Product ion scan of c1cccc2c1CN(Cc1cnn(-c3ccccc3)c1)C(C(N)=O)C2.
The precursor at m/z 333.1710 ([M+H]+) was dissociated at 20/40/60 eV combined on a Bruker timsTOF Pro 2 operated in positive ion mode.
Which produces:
77.0389:4[C6H5+] 103.0549:3[C8H7+] 104.0499:4[C7H6N+] 117.0579:4[C8H7N+] 128.0507:9[C9H6N+] 130.0658:9[C9H8N+] 142.0531:3[C9H6N2+] 156.0686:2[C10H8N2+] 157.0768:100[C10H9N2+]
Ion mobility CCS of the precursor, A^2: 183.6
